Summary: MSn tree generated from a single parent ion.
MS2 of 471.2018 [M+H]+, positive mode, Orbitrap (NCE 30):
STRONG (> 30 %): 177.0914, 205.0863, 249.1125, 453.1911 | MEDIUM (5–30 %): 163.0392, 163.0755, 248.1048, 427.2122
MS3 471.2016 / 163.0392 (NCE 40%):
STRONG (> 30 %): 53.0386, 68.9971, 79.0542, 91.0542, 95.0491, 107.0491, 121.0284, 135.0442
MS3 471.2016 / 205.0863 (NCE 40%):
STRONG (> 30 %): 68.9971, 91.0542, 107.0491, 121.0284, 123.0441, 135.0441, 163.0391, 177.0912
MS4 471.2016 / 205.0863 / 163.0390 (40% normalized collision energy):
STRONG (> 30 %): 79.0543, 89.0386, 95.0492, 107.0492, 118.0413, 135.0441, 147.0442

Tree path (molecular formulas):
C26H31O8+, minus C17H24O5 gives C9H7O3+
C26H31O8+, minus C14H18O5 gives C12H13O3+, minus C3H6 gives C9H7O3+
MolecularFormula:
C26H30O8
What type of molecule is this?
Isocoumarins and derivatives
Give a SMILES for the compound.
CCCCCc1cc2cc(O)cc(Oc3c(O)cc(O)c(C(=O)O)c3CCCCC)c2c(=O)o1
